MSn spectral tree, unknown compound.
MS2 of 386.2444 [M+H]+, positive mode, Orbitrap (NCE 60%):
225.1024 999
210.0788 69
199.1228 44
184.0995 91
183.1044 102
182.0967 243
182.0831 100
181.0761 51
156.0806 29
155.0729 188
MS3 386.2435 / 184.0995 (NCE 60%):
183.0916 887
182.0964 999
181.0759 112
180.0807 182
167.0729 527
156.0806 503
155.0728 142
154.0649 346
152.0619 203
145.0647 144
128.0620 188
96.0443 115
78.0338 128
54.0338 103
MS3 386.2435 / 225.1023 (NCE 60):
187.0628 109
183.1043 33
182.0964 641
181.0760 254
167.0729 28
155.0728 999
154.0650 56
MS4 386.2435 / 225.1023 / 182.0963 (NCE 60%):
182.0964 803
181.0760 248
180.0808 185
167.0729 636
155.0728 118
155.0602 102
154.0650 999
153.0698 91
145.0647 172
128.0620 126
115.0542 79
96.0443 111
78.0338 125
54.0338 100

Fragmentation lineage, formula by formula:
C22H32N3O3+, minus C10H20NO3 gives C12H12N2+
C22H32N3O3+, minus C8H19NO2 gives C14H13N2O+, minus CHNO gives C13H12N+
Q: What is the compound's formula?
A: C22H31N3O3
Q: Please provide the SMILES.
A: CC(NC(=O)NC(CO)CC(O)C(C)(C)C)c1ccc(-c2ccncc2)cc1
